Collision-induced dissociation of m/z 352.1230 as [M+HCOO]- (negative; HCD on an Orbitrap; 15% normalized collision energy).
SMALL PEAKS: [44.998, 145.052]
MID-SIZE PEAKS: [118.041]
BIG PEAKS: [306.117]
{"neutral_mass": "307.1245", "candidate_formulas": "C14H15F2N5O (+1.1 ppm), C10H20F3NO6 (+1.7 ppm), C16H21NO3S (+1.9 ppm), C12H20F2N3O2P (-4.3 ppm), C11H22ClN5OS (+4.7 ppm); 13 CHNOPSFCl formulas within 5 ppm", "formula": "C14H15F2N5O", "smiles": "C1CC(F)(F)CCC1NC(=O)c1cccnc1-n1cncn1"}
